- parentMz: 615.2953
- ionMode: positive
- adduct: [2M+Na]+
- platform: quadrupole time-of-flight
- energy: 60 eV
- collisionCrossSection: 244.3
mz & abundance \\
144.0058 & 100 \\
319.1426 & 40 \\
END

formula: C18H20N2O2
fragments: 319.1426 C18H20N2NaO2+; 144.0058 C6H3NNaO2+
smiles: O=C(c1cccnc1O)N1CCCC1CCc1ccccc1
